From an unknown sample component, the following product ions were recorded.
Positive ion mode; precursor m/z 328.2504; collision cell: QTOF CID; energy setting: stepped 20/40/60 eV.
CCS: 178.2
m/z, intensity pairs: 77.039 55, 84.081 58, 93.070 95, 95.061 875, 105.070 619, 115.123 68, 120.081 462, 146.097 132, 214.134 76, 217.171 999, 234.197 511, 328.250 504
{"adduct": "[M+H]+", "neutral_mass": "327.2423", "precursor_ion": "C19H30N5+", "fragments": "217.171 C14H21N2+; 105.070 C8H9+; 95.061 C5H7N2+", "diagnostic_ions": "77.039 = phenyl", "formula": "C19H29N5", "rdbe": "8", "groups": "secondary amine; tertiary amine; benzene ring; piperazine; pyrazole", "smiles": "C(NCc1ccccc1CN1CCN(CC)CC1)c1c[nH]nc1C"}
